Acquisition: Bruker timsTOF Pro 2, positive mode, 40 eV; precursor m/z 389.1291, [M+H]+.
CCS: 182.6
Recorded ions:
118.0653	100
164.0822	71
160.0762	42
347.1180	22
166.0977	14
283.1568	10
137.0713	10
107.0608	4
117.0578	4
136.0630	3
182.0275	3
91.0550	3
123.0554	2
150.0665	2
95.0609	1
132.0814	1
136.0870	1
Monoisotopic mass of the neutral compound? 388.1205
Which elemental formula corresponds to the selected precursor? C18H21N4O4S+
Formula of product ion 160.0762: C10H10NO+
What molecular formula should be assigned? C18H20N4O4S
In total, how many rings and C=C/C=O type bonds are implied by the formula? 11
Contained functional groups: amide, sulfonamide, benzene ring, pyrimidine
Structure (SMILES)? CC(=O)N1CCc2ccc(S(=O)(=O)N3CCc4c(ncn(C)c4=O)C3)cc21
